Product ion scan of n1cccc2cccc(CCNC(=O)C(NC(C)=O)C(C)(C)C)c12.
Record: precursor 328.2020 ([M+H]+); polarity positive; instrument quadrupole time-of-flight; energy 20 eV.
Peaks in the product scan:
328.2021; 999
173.1080; 993
156.0814; 870
128.1075; 205
310.1922; 46
86.0964; 46
286.1906; 25
Collision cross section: 180.8
